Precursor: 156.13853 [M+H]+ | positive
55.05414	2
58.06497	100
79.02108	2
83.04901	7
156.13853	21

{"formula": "C9H17NO", "fragments": "83.04901 C5H7O+; 58.06497 C3H8N+", "np_class": "Alkaloids > Lysine alkaloids", "smiles": "CC1(C)CC(=O)CC(C)(C)N1", "name": "Triacetonamine", "reported_from": "Caroxylon tetrandrum, Agelas oroides", "instrument": "Orbitrap ID-X", "collision_energy": "NCE 20"}
